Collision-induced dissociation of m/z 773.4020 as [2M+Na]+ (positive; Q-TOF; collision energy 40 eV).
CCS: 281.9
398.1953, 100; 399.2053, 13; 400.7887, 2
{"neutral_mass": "375.2059", "formula": "C22H25N5O", "precursor_ion": "C44H50N10NaO2+"}
